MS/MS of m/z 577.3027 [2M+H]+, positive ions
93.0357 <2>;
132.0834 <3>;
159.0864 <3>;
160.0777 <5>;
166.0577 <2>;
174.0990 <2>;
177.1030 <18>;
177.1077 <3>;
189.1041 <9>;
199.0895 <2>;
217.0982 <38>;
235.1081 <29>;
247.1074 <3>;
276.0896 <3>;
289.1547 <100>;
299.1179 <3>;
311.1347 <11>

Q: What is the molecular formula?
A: C16H20N2O3
Q: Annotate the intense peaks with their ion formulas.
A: 217.0982 C12H13N2O2+, 189.1041 C11H13N2O+, 177.1030 C10H13N2O+, 160.0777 C10H10NO+
Q: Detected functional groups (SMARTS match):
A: amide, lactam, benzene ring
Q: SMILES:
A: CC1CN(C(=O)COCC2CC2)c2ccccc2C(=O)N1
Q: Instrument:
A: Bruker timsTOF Pro 2
Q: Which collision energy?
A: stepped 20/40/60 eV
Q: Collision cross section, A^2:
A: 226.8
